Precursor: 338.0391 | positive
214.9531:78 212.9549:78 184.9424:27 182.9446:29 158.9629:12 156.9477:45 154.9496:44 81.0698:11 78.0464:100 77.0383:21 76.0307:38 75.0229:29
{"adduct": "[M+H]+", "formula": "C15H16BrNO3", "groups": "amide, benzene ring, aryl bromide", "smiles": "O=C(NCc1cc(Br)c2c(c1)OCO2)C1CC=CCC1", "instrument": "Bruker timsTOF Pro 2", "collision_energy": "60 eV", "ccs": "172.4"}
